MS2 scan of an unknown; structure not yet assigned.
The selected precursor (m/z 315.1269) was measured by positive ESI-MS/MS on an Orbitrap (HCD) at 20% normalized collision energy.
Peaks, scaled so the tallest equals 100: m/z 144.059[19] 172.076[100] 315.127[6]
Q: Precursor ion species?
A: [M+H]+
Q: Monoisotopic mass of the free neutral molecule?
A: 314.1201
Q: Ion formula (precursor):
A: C16H19N4OS+
Q: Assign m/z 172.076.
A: C11H10NO+
Q: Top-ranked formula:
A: C16H18N4OS
Q: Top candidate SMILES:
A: CCn1c(C)nnc1SCc1nc(-c2ccccc2)oc1C
